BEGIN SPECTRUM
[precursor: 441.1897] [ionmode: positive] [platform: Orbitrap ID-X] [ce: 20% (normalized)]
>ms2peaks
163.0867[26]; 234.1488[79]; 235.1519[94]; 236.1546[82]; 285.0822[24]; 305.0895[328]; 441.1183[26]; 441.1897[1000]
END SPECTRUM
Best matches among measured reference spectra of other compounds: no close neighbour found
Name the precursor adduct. [M+H]+
Predicted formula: C24H23F3N4O
What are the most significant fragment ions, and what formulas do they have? 305.0895 C16H12F3N2O+
What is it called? Nav1.1 activator 1
Candidate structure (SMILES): CC(C)c1ccc(NC(=O)c2c(-c3cc(F)ccc3F)ccnc2N2CCC(F)C2)cn1
